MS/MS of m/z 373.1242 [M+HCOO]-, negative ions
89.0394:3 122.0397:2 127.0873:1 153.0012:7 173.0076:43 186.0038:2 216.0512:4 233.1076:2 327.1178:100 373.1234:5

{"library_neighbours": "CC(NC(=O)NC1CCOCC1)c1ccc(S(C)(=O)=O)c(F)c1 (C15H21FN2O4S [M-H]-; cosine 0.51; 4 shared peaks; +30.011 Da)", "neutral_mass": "328.1257", "formula": "C15H21FN2O3S", "precursor_ion": "C16H22FN2O5S-", "fragments": "327.1178 C15H20FN2O3S-, 173.0076 C7H6FO2S-, 153.0012 C7H5O2S-", "neutral_losses": "CH2O2 (formic acid from the adduct) to 327.1178", "smiles": "CC(NC(=O)NCC1CCC1)c1ccc(S(C)(=O)=O)c(F)c1", "instrument": "Bruker timsTOF Pro 2", "collision_energy": "stepped 20/40/60 eV", "ccs": "188.7"}
